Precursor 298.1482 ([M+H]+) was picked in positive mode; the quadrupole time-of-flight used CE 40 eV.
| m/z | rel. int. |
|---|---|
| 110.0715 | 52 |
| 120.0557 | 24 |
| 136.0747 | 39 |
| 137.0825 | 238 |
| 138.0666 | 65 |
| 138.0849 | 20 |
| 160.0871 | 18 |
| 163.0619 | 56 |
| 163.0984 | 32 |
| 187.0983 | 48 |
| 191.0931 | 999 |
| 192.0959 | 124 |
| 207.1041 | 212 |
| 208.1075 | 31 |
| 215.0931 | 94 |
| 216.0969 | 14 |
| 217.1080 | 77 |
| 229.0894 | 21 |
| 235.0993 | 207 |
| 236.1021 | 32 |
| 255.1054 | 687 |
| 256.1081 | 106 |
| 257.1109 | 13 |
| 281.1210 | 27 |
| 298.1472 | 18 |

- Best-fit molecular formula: C13H17F2N5O
- Number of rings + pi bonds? 7
- Structural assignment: O=C(Nc1cnc(N2CCNCC2)nc1)C1CC(F)(F)C1
